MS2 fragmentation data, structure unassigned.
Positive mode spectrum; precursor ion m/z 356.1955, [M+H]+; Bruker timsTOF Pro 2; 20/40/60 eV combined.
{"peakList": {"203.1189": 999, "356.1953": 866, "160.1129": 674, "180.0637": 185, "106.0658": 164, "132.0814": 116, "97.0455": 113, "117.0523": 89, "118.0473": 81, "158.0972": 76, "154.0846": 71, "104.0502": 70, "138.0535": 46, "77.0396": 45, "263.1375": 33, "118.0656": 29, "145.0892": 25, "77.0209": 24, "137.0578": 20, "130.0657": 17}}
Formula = C18H24F3N3O
Smiles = O=C(NC1CCN(c2ccccc2)CC1)N1CCC(C(F)(F)F)CC1
Name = N-(1-phenylpiperidin-4-yl)-4-(trifluoromethyl)piperidine-1-carboxamide
